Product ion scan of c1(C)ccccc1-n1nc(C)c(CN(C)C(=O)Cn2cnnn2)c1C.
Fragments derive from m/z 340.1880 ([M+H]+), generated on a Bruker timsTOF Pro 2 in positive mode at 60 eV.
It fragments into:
91.0542 (57, C7H7+), 115.0545 (71), 117.0579 (17), 130.0656 (21), 131.0716 (11), 132.0808 (13), 142.0655 (30), 143.0731 (100), 145.0761 (16), 156.0809 (30, C11H10N+), 157.0887 (52), 158.0958 (50), 167.0735 (17, C12H9N+), 169.0761 (16, C11H9N2+), 183.0919 (38, C12H11N2+), 199.1232 (10, C13H15N2+)
Collision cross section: 174.5
